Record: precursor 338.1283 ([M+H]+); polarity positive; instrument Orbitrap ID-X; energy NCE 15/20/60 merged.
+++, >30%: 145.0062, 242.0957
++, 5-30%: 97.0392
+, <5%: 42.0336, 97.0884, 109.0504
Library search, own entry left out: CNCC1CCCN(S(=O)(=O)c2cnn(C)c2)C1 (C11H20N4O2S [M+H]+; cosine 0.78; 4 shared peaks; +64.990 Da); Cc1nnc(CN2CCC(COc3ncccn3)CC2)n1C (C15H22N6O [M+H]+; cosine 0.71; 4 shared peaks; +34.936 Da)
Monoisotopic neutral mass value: 337.1209
State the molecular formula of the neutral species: C14H19N5O3S
Please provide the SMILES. Cn1cc(S(=O)(=O)N2CCC(COc3ncccn3)CC2)cn1
